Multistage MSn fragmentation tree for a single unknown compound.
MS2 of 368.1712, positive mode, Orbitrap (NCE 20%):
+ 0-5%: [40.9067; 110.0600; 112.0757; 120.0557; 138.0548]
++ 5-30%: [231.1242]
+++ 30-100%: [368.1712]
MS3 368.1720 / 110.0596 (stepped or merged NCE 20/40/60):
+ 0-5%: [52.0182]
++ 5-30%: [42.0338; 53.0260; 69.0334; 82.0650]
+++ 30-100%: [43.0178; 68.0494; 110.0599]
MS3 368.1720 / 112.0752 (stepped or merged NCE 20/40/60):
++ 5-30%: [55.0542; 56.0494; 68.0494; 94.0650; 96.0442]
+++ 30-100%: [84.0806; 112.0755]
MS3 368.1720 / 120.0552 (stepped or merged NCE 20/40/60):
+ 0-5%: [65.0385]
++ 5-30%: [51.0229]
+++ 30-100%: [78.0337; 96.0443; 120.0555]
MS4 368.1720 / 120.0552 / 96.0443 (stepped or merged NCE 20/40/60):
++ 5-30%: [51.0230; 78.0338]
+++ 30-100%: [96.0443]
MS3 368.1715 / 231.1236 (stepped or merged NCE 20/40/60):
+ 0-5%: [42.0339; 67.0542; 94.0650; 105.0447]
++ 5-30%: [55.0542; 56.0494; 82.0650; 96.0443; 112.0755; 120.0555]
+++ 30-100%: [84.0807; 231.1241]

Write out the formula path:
C19H22N5O3+, minus C13H14N4O2 gives C6H8NO+
C19H22N5O3+, minus C13H12N4O2 gives C6H10NO+
C19H22N5O3+, minus C13H16N2O3 gives C6H6N3+
C19H22N5O3+, minus C7H7NO2 gives C12H15N4O+
ADDUCT	[M+H]+
FORMULA	C19H21N5O3
SMILES	Cc1noc(C)c1CC(=O)N1CCC(c2nc(-c3ccccn3)no2)CC1
